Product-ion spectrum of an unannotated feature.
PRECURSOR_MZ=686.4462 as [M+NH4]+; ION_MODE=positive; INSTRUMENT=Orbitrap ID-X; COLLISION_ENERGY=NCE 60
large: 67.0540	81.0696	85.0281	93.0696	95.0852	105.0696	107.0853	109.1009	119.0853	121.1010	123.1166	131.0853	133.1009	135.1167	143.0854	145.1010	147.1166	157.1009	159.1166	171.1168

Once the [M+NH4]+ adduct is accounted for, M = 686.4462 - 18.0338 = 668.4124 Da.
Elemental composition C36H60O11 (-1.8 ppm, RDBE 7), picked from 182 formulas within 5 ppm.
Proposed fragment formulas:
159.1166 C12H15+, loss of C24H49NO11
145.1010 C11H13+, loss of C25H51NO11
107.0853 C8H11+, loss of C28H53NO11
105.0696 C8H9+, loss of C28H55NO11
95.0852 C7H11+, loss of C29H53NO11
With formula C36H60O11, the structure that explains the spectrum is CC(CCC(O)C(C)(C)O)C1CCC2(C)C3CCC4C(C)(C(=O)OC5OC(CO)C(O)C(O)C5O)C(O)CC(O)C45CC35CCC12C.
What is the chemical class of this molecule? Terpene glycosides
